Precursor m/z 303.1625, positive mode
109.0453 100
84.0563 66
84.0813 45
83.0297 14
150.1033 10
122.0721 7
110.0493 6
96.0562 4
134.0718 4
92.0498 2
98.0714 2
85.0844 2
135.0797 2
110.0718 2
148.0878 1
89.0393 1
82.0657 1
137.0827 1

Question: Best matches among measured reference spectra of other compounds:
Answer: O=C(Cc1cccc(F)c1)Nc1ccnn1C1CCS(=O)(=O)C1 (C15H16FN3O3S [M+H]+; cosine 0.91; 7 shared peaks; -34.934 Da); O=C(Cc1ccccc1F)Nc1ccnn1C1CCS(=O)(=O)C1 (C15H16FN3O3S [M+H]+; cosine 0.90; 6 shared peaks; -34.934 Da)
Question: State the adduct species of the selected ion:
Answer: [M+H]+
Question: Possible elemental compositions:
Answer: C14H24FN2O2P (-2.4 ppm), C16H19FN4O (+3.1 ppm), C12H24F2O6 (+3.7 ppm), C11H25F2N2O3P (-6.2 ppm), C9H16F2N10 (+8.2 ppm); 22 CHNOPSFCl formulas within 10 ppm
Question: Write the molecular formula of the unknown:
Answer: C16H19FN4O
Question: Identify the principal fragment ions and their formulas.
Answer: 134.0718 C7H8N3+, 109.0453 C7H6F+, 84.0813 C5H10N+, 84.0563 C3H6N3+
Question: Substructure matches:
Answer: amide; benzene ring; piperidine; aryl fluoride
Question: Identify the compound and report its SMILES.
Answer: Cc1nc(C2CCCCN2C(=O)Cc2ccccc2F)n[nH]1
Question: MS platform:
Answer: Bruker timsTOF Pro 2
Question: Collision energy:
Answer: 60 eV
Question: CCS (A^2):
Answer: 168.5
